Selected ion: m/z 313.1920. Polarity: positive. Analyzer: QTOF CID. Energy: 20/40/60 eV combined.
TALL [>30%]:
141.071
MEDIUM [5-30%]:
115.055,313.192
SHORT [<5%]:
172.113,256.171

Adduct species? [M+H]+
Neutral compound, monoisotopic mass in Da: 312.1838
Candidate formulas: C19H24N2O2 (+3.0 ppm), C14H22F2N6 (-8.6 ppm), C12H29FN4S2 (+9.5 ppm); 26 CHNOPSFCl formulas within 10 ppm
What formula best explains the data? C19H24N2O2
Can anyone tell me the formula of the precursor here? C19H25N2O2+
Fragment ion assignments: 141.071 C11H9+
Give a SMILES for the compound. CC(NC(=O)N(C)Cc1ccc2ccccc2c1)C1CCCO1
